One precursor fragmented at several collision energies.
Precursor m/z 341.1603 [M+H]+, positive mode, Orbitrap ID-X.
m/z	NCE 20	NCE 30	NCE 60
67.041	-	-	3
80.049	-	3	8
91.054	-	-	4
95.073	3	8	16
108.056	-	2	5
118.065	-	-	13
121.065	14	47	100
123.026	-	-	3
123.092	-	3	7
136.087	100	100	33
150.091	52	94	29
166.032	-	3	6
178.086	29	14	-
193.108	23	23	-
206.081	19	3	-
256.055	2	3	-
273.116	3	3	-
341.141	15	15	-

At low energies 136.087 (C7H10N3+) dominates the spectrum; 121.065 (C8H9O+) does so at high energies.
What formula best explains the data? C18H20N4O3. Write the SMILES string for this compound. CCn1cccc1-c1noc(CNC(=O)Cc2ccc(OC)cc2)n1. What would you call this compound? N-((3-(1-ethyl-1H-pyrrol-2-yl)-1,2,4-oxadiazol-5-yl)methyl)-2-(4-methoxyphenyl)acetamide.
